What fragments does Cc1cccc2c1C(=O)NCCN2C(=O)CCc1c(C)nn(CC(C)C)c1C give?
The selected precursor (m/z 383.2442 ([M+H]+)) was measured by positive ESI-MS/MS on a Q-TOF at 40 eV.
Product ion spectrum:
109.076 30 C6H9N2+
132.081 3 C9H10N+
151.087 5 C8H11N2O+
159.092 3 C10H11N2+
165.139 100 C10H17N2+
177.103 14 C10H13N2O+
207.150 7 C12H19N2O+
383.245 13 C22H31N4O2+
Ion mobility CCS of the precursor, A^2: 186.8
